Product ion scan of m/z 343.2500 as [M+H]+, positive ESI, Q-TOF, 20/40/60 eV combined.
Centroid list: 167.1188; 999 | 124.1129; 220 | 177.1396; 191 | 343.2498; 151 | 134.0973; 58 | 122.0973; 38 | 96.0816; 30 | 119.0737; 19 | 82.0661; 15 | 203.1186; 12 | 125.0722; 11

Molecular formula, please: C20H30N4O. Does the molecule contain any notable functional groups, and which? tertiary amine, aniline nitrogen, urea, benzene ring, piperidine, piperazine. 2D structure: N(C(=O)N1CCN(c2ccccc2C)CC1)C1CCN(C2CC2)CC1. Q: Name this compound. N-(1-cyclopropylpiperidin-4-yl)-4-(2-methylphenyl)piperazine-1-carboxamide.
